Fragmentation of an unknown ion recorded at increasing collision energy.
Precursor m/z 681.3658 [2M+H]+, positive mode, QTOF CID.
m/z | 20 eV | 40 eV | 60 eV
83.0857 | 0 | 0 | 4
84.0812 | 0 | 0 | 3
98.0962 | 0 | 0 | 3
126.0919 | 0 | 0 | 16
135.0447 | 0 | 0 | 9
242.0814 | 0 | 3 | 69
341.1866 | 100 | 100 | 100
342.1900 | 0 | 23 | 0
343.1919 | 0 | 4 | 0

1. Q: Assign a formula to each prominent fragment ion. 341.1866 C20H25N2O3+, 242.0814 C14H12NO3+, 126.0919 C7H12NO+
2. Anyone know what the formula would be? C20H24N2O3
3. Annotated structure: Cc1cc(C(=O)N2CCCC(C)C2)ccc1NC(=O)c1occc1C
